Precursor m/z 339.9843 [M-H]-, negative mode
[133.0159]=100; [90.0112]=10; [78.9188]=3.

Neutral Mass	340.9912
Formula	C14H8BrN5O
Precursor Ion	C14H7BrN5O-
Rdbe	13
Smiles	N#Cc1cn[nH]c1NC(=O)c1nc2ccccc2cc1Br
Instrument	Bruker timsTOF Pro 2
Collision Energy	40 eV
Ccs	169.8
